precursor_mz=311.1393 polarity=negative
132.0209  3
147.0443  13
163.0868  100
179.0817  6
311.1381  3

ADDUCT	[M-H]-
FORMULA	C18H20N2O3
FRAGMENTS	179.0817 C9H11N2O2-; 163.0868 C9H11N2O-; 147.0443 C9H7O2-; 132.0209 C8H4O2-
GROUPS	amide, methoxy, benzene ring
SMILES	COc1ccc(CC(=O)NNC(=O)CCc2ccccc2)cc1
INSTRUMENT	Orbitrap ID-X
COLLISION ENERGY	NCE 30
